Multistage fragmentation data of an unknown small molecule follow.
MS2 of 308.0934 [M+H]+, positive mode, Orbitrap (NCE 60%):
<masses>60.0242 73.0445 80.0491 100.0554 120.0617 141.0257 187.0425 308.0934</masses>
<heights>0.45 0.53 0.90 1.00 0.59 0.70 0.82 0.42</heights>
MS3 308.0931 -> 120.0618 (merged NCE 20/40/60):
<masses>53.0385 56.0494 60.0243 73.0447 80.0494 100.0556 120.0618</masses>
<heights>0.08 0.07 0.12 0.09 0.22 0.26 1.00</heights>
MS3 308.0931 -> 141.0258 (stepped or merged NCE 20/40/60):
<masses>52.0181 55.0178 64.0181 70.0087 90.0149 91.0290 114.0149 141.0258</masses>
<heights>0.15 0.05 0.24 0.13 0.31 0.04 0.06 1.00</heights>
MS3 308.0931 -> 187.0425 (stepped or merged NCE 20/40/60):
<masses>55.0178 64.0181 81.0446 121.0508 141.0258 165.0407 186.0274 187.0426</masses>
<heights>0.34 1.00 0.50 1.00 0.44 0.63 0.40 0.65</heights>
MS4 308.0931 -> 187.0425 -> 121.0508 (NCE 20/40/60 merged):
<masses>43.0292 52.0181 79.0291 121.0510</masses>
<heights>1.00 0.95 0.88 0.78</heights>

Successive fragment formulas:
C11H11F5N5+ -(C6H3F3N4)-> C5H8F2N+
formula: C11H10F5N5
name: 4,4-difluoro-1-[3-(trifluoromethyl)-[1,2,4]triazolo[4,3-b]pyridazin-6-yl]piperidine
smiles: FC1(F)CCN(c2ccc3nnc(C(F)(F)F)n3n2)CC1
